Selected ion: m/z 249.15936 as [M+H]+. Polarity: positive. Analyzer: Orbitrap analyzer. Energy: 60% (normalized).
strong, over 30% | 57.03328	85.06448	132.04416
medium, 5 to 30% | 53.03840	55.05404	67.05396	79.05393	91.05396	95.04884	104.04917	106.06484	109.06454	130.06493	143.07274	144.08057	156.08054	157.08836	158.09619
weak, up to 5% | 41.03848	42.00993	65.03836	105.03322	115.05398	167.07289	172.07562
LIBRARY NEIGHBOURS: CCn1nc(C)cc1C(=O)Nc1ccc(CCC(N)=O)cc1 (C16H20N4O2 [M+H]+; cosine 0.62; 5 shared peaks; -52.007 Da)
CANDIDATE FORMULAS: C14H20N2O2 (-1.6 ppm), C9H21ClN6 (+1.9 ppm), C7H20N8S (-4.4 ppm), C7H17FN8O (+4.6 ppm)
FORMULA: C14H20N2O2
FRAGMENTS: 143.07274 C10H9N+; 132.04416 C8H6NO+; 130.06493 C9H8N+; 106.06484 C7H8N+; 91.05396 C7H7+; 85.06448 C5H9O+; 57.03328 C3H5O+; 53.03840 C4H5+
DIAGNOSTIC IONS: 91.05396 = benzyl/tropylium
RDBE: 6
SMILES: COC1(CC(=O)Nc2cccc(CN)c2)CCC1
